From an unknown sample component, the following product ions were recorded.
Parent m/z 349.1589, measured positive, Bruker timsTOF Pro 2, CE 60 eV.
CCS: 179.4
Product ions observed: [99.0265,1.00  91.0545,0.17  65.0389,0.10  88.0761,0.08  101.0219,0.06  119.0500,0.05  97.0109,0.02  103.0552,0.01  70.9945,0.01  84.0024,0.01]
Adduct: [M+H]+. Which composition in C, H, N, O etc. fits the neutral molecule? C18H24N2O3S. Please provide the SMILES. O=C(NCC1(N2CCOCC2)CCSC1)C1Cc2ccccc2O1. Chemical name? N-{[3-(morpholin-4-yl)thiolan-3-yl]methyl}-2,3-dihydro-1-benzofuran-2-carboxamide.
